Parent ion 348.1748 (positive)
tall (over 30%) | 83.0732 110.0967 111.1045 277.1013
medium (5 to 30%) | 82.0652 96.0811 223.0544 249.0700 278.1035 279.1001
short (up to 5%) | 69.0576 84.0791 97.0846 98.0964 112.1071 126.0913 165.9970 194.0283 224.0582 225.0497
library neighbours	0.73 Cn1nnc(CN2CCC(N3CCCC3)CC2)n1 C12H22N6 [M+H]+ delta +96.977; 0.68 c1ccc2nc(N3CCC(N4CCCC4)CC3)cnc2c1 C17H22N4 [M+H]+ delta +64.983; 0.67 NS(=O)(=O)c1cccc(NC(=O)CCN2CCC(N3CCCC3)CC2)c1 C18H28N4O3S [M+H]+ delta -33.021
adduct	[M+H]+
candidate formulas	C18H25N3O2S (+2.2 ppm), C16H30NO3PS (-2.5 ppm), C10H24ClF2N7O2 (+7.8 ppm), C13H23F2N7S (-8.2 ppm); 51 CHNOPSFCl formulas within 10 ppm
formula	C18H25N3O2S
precursor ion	C18H26N3O2S+
fragments	277.1013 C14H17N2O2S+; 111.1045 C7H13N+; 110.0967 C7H12N+
smiles	N#Cc1ccc(S(=O)(=O)CCN2CCCC(N3CCCC3)C2)cc1
instrument	Bruker timsTOF Pro 2
collision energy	40 eV
ccs	181.4
